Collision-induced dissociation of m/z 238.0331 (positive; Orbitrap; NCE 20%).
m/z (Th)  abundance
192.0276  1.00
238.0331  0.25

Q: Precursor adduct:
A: [M+H]+
Q: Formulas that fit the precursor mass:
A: C11H8FNO2S (-0.7 ppm), C5H7F4NO5 (-0.9 ppm), C8H6F3NO4 (+3.9 ppm), C14H7NOS (+4.2 ppm), C6H11F4NS2 (-4.6 ppm); 8 CHNOPSFCl formulas within 5 ppm
Q: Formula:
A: C11H8FNO2S
Q: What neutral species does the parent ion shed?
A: CH2O2 (formic acid (or H2O + CO)) to 192.0276
Q: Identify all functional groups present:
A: carboxylic acid; benzene ring; thiazole; aryl fluoride
Q: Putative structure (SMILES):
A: O=C(O)Cc1csc(-c2ccccc2F)n1
